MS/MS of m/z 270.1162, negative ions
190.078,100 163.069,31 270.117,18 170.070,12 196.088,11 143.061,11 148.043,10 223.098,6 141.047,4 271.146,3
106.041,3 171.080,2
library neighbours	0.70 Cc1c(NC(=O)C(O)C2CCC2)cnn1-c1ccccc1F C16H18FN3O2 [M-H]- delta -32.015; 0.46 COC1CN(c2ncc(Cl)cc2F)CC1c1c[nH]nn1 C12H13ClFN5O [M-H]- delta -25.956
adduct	[M-H]-
formula	C14H14FN5
precursor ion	C14H13FN5-
rdbe	10
smiles	Cc1c(NCc2ncc[nH]2)cnn1-c1ccccc1F
instrument	Bruker timsTOF Pro 2
collision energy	20 eV
ccs	166.1
